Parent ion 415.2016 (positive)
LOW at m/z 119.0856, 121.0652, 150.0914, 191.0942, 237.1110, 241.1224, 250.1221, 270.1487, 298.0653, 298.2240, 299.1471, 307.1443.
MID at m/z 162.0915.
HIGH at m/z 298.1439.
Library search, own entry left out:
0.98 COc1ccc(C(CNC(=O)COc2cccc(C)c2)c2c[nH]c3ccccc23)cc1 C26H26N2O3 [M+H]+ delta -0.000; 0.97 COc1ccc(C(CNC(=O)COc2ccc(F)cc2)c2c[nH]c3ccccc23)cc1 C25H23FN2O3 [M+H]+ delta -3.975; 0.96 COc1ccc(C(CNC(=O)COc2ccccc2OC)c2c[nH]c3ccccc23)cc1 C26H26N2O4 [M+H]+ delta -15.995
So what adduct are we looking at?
[M+H]+
Candidate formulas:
C26H26N2O3 (0.0 ppm), C17H28FN6O3P (-0.3 ppm), C13H29Cl2FN10 (+1.3 ppm), C16H32F2N4O2S2 (+2.0 ppm), C24H31O4P (-4.0 ppm); 58 CHNOPSFCl formulas within 5 ppm
Q: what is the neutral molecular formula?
C26H26N2O3
Determine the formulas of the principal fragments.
307.1443 C19H19N2O2+, 298.1439 C18H20NO3+, 162.0915 C10H12NO+
Groups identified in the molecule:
amide; methoxy; benzene ring; indole
2D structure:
COc1ccc(C(CNC(=O)COc2ccccc2C)c2c[nH]c3ccccc23)cc1
Instrument:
Orbitrap ID-X
CE:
NCE 15
